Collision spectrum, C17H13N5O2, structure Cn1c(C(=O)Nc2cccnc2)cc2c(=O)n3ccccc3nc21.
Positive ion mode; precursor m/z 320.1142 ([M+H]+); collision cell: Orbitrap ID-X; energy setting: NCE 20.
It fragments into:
70.0647:16 112.1116:6 121.0391:35 193.0768:9 200.0816:20 320.1144:100
